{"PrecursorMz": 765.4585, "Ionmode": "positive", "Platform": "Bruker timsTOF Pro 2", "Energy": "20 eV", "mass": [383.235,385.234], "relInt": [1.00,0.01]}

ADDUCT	[2M+H]+
NEUTRAL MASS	382.2256
FORMULA	C23H30N2O3
